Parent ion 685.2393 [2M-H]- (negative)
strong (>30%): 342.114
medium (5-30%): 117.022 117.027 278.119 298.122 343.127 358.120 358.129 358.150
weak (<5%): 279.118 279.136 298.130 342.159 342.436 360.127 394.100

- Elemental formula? C19H18FNO4
- Write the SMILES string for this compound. c1cc(OC)ccc1C(NC(=O)c1ccc(C(=O)O)cc1F)C1CC1
- What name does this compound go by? 4-{[cyclopropyl(4-methoxyphenyl)methyl]carbamoyl}-3-fluorobenzoic acid
- Which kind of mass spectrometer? Bruker timsTOF Pro 2
- Energy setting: stepped 20/40/60 eV
